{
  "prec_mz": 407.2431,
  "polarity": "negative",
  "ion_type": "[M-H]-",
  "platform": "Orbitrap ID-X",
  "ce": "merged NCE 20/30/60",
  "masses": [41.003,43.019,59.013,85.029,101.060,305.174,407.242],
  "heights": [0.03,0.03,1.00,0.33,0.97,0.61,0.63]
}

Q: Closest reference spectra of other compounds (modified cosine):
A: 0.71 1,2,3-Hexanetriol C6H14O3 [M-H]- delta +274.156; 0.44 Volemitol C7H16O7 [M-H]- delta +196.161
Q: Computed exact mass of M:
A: 408.2512
Q: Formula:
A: C23H36O6
Q: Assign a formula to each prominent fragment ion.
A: 305.174 C18H25O4-, 101.060 C5H9O2-, 85.029 C4H5O2-, 59.013 C2H3O2-
Q: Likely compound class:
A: Organic acids and derivatives > Hydroxy acids and derivatives > Medium-chain hydroxy acids and derivatives
Q: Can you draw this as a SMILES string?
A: CCC(C)C(=O)OC1CCC=C2C=CC(C)C(CCC(O)CC(O)CC(=O)O)C21
Q: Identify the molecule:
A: Mevinic acid
Q: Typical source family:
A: Trichocomaceae
